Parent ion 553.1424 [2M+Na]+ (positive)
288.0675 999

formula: C13H15NO3S
fragments: 288.0675 C13H15NNaO3S+
rdbe: 7
instrument: Bruker timsTOF Pro 2
collision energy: 20/40 eV combined
ccs: 237.1
